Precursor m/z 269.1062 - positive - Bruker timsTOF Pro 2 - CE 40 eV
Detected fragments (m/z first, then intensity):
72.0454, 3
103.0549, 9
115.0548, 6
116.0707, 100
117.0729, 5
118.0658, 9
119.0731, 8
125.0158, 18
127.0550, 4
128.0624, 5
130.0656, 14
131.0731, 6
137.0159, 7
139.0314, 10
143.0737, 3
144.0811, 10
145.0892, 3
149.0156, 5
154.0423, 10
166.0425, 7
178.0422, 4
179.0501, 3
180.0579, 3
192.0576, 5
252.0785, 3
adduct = [M+H]+
neutral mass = 268.0979
precursor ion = C13H18ClN2O2+
formula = C13H17ClN2O2
rdbe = 6
groups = amide, methoxy, secondary amine, benzene ring, piperazine, aryl chloride
smiles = COCC(=O)N1CCNC(c2ccccc2Cl)C1
name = 1-[3-(2-chlorophenyl)piperazin-1-yl]-2-methoxyethan-1-one
